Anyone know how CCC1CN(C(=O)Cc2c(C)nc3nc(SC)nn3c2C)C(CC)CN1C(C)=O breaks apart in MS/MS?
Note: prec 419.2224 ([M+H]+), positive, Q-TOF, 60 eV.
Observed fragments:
68.0247 5
72.0813 5
114.0130 5
119.0609 4
120.0562 8
127.0876 6
134.0720 4
160.0751 22
161.0829 100
168.1392 4
169.1347 11
188.0701 14
189.0777 10
207.0707 62
209.0767 9
235.0653 25
